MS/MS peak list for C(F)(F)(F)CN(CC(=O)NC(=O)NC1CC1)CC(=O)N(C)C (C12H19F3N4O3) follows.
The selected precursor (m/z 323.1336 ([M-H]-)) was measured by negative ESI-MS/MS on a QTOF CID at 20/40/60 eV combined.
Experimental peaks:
+++ [> 30 %] | 113.0164 / 200.0841 [C8H11FN3O2-]
++ [5–30 %] | 111.0211 / 180.0782 [C8H10N3O2-] / 220.0906 [C8H12F2N3O2-]
+ [≤ 5 %] | 65.0146 [C3HN2-] / 86.0614 [C4H8NO-] / 135.0200 [C6H3N2O2-] / 240.0973 [C8H13F3N3O2-] / 303.1272 [C12H17F2N4O3-] / 323.1343 [C12H18F3N4O3-]
Ion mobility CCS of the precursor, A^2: 172.6
